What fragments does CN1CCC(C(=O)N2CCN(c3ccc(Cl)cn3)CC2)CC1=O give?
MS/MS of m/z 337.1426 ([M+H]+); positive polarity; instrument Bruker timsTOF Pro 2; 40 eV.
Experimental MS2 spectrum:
84.081:0.13 [C5H10N+], 94.066:0.08 [C6H8N+], 112.076:0.63 [C6H10NO+], 122.061:0.16 [C7H8NO+], 140.071:0.89 [C7H10NO2+], 155.037:1.00 [C7H8ClN2+], 181.053:0.30 [C9H10ClN2+], 198.080:0.43 [C9H13ClN3+]
CCS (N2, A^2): 170.9
